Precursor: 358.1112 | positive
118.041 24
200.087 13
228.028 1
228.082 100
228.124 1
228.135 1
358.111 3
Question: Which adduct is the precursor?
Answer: [M+H]+
Question: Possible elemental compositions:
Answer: C19H17ClFN3O (-1.4 ppm), C11H15N7O7 (+1.8 ppm), C12H16F5N5S (-2.1 ppm), C10H20ClN5O7 (-3.4 ppm); 45 CHNOPSFCl formulas within 5 ppm
Question: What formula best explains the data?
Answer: C19H17ClFN3O
Question: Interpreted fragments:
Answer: 228.082 C14H11FNO+; 200.087 C13H11FN+
Question: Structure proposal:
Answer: Cc1nn(Cc2ccc(C(=O)Nc3ccccc3F)cc2)c(C)c1Cl
Question: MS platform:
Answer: Orbitrap ID-X
Question: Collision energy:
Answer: NCE 30%
